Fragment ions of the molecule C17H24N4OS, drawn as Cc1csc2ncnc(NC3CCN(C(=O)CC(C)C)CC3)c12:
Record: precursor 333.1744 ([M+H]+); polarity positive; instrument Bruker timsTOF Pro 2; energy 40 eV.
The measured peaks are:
No.	ProductMz	RA (%)	label
1	84.081	39	C5H10N+
2	149.017	4	C7H5N2S+
3	166.044	100	C7H8N3S+
4	168.139	3	C10H18NO+
5	178.044	11	C8H8N3S+
6	249.117	6	C12H17N4S+
7	333.174	5	C17H25N4OS+
Ion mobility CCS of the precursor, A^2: 181.8
